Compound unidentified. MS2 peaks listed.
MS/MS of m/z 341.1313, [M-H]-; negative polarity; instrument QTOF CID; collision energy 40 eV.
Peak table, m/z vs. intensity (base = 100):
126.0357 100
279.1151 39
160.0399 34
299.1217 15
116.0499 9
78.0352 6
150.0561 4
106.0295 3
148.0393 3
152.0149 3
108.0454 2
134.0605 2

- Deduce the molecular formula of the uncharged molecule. C19H19FN2O3
- Compound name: 3-(1-acetyl-2,3-dihydro-1H-indol-3-yl)-N-(2-fluoro-3-hydroxyphenyl)propanamide
- Tentative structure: C1(CCC(=O)Nc2cccc(O)c2F)CN(C(C)=O)c2ccccc21
